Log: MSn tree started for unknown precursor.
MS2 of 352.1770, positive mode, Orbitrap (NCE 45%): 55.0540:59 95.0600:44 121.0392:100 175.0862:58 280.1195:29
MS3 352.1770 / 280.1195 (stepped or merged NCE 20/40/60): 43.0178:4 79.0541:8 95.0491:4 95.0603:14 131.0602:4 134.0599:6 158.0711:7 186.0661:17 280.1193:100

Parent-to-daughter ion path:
C19H22N5O2+, minus C4H8O gives C15H14N5O+
{"adduct": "[M+H]+", "formula": "C19H21N5O2", "smiles": "Cc1ccc(-c2[nH]nc(NC(=O)c3ccc(NCC4CC4)nc3)c2C)o1"}
